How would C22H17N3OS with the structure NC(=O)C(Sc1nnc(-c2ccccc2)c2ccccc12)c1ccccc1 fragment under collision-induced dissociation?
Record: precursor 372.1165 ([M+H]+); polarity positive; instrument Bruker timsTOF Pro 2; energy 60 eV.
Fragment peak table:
77.039 43 C6H5+
79.055 46 C6H7+
106.065 94 C7H8N+
121.011 100 C7H5S+
205.077 28 C14H9N2+
249.049 16 C15H9N2S+
293.107 36
294.114 20
Collision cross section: 189.3
